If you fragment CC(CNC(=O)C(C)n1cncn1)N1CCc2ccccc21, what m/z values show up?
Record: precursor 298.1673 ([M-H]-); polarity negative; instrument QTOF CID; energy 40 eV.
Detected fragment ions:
mz,intensity
68.025,100
94.040,12
96.057,5
116.051,85
118.067,67
